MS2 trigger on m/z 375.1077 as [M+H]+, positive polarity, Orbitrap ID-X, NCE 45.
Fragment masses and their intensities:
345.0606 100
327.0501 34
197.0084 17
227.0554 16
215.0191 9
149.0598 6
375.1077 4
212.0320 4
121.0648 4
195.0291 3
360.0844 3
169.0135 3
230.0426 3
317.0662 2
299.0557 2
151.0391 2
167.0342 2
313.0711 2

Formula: C19H18O8
Np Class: Shikimates and Phenylpropanoids; Flavonoids
Smiles: O(C)c1c(OC)c(O)c2c(=O)cc(-c3c(O)cccc3OC)oc2c1OC
Name: Skullcapflavone II
Reported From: Scutellaria baicalensis, Scutellaria guatemalensis, Scutellaria alpina
